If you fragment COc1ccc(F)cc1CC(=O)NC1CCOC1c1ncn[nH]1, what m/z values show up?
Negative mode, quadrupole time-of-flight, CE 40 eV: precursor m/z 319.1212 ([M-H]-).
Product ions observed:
153.0781 100
98.0361 16
68.0253 3
123.0685 2
81.0347 2
124.0338 2
Ion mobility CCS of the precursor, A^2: 175.9
